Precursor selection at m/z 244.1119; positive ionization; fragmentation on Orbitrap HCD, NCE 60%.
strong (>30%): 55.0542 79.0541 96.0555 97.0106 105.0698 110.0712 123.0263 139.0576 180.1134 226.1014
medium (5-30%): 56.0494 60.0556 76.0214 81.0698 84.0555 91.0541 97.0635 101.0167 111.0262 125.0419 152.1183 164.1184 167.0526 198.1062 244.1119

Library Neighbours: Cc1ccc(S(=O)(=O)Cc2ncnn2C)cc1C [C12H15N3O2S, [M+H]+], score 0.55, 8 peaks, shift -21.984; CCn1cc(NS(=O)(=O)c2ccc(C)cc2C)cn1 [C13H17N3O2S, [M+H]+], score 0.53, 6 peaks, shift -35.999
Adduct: [M+H]+
Formula: C10H17N3O2S
Fragments: 123.0263 C7H7S+, 97.0106 C5H5S+, 96.0555 C4H6N3+
Class: Organoheterocyclic compounds > Biotin and derivatives
Smiles: NC1=NC2C(CSC2CCCCC(=O)O)N1
Name: 5-[(3aS,4S,6aR)-2-imino-1,3,3a,4,6,6a-hexahydrothieno[3,4-d]imidazol-4-yl]pentanoic acid
